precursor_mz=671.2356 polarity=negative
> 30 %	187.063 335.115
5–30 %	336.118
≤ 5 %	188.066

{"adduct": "[2M-H]-", "formula": "C18H16N4O3", "precursor_ion": "C36H31N8O6-", "fragments": "335.115 C18H15N4O3-; 187.063 C9H7N4O-", "rdbe": "13", "name": "2-phenyl-3-{[4-(1H-1,2,3-triazol-1-yl)phenyl]formamido}propanoic acid", "smiles": "O=C(NCC(C(=O)O)c1ccccc1)c1ccc(-n2ccnn2)cc1", "instrument": "Bruker timsTOF Pro 2", "collision_energy": "stepped 20/40/60 eV", "ccs": "251.5"}
